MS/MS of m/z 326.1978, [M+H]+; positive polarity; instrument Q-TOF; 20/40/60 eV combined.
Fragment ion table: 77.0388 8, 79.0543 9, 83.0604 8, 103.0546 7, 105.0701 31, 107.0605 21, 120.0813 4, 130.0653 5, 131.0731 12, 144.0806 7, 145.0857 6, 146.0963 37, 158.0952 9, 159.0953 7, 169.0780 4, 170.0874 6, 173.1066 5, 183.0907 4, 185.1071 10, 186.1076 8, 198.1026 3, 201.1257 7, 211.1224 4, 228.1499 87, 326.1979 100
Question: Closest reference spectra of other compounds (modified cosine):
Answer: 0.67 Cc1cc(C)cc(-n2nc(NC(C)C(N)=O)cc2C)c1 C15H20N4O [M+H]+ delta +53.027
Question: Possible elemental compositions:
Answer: C18H23N5O (+0.8 ppm), C10H27N7O3S (+2.8 ppm), C13H23F4N5 (+4.8 ppm), C12H25F2N5O3 (-6.2 ppm); 22 CHNOPSFCl formulas within 10 ppm
Question: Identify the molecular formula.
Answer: C18H23N5O
Question: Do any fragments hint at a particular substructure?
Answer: 77.0388 = phenyl
Question: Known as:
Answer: 1-(2,5-dimethylphenyl)-N-[1-(3-ethyl-1,2,4-oxadiazol-5-yl)ethyl]-5-methyl-1H-pyrazol-4-amine
Question: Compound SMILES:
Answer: CCc1noc(C(C)Nc2cnn(-c3cc(C)ccc3C)c2C)n1
